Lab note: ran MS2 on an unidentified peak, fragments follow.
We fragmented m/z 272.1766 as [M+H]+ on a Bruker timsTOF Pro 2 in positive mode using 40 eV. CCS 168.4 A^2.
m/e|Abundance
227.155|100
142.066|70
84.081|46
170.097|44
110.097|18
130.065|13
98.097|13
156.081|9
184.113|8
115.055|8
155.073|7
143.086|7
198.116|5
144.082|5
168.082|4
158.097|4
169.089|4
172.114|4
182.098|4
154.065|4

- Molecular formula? C16H21N3O
- Which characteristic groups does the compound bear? amide, tertiary amine, benzene ring, indole, piperidine
- What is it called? 2-[4-(1H-indol-3-yl)piperidin-1-yl]propanamide
- Which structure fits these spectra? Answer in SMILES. CC(C(N)=O)N1CCC(c2c[nH]c3ccccc23)CC1
